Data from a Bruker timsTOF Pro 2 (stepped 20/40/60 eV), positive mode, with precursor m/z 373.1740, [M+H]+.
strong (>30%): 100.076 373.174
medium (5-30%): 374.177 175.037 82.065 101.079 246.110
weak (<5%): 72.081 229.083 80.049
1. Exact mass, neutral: 372.1661
2. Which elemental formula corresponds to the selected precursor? C18H24F3N2O3+
3. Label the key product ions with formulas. 175.037 C8H6F3O+, 100.076 C5H10NO+, 82.065 C5H8N+
4. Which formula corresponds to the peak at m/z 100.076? C5H10NO+
5. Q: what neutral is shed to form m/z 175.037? C10H18N2O2
6. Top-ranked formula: C18H23F3N2O3
7. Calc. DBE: 7
8. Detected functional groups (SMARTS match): amide; secondary amine; benzene ring; morpholine; trifluoromethyl
9. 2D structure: CC1OCCNC1C(=O)NCC1(c2cccc(OC(F)(F)F)c2)CCC1
